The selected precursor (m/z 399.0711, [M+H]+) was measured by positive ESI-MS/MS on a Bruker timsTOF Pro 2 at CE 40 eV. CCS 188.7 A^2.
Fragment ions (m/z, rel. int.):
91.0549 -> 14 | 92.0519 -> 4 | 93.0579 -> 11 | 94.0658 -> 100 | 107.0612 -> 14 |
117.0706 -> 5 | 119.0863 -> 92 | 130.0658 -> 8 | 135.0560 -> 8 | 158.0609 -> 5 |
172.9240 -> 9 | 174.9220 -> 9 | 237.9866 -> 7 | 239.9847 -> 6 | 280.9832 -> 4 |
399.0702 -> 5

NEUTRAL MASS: 398.0630
PRECURSOR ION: C20H20BrN2O2+
FRAGMENTS: 172.9240 C5H2BrO2+, 135.0560 C7H7N2O+, 130.0658 C9H8N+, 119.0863 C9H11+, 107.0612 C6H7N2+, 94.0658 C6H8N+, 93.0579 C6H7N+, 91.0549 C7H7+
FORMULA: C20H19BrN2O2
SMILES: CCc1ccc(CN(Cc2cccnc2)C(=O)c2ccc(Br)o2)cc1
